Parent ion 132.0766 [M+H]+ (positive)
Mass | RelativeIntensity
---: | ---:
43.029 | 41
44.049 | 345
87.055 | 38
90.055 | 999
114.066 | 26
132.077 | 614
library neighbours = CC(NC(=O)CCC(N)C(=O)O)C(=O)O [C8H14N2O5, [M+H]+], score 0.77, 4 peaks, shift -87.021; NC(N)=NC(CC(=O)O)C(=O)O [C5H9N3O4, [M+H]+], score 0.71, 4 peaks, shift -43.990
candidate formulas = C4H9N3O2 (-1.2 ppm)
formula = C4H9N3O2
fragments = 90.055 C3H8NO2+, 44.049 C2H6N+, 43.029 CH3N2+
groups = carboxylic acid, guanidine
smiles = CN(CC(=O)O)C(=N)N
name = creatine
reported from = Homo sapiens, Mus musculus
instrument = Orbitrap ID-X
collision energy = NCE 20%
